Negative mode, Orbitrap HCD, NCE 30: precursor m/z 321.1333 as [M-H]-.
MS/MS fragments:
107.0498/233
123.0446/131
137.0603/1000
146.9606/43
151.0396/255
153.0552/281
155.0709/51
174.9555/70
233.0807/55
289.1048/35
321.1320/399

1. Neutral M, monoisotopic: 322.1416
2. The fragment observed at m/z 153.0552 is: C8H9O3-
3. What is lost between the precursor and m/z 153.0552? C9H12O3
4. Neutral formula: C17H22O6
5. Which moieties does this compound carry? ketone; phenol; alcohol; methoxy; benzene ring
6. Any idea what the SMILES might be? COC1(C)C(O)C(=O)C(C)=C(Oc2cc(C)cc(O)c2C)C1O
